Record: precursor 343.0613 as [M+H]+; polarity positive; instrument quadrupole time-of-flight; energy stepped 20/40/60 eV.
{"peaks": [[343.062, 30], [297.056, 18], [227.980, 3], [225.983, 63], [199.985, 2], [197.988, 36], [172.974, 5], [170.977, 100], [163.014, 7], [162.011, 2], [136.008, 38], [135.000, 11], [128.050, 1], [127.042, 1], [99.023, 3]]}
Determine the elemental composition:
C15H16Cl2N2O3
Ion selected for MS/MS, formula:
C15H17Cl2N2O3+
Mass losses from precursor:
CH2O2 (formic acid (or H2O + CO)) to 297.056
Best-matching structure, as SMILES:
CCCN(CC(=O)O)Cc1coc(-c2cc(Cl)cc(Cl)c2)n1
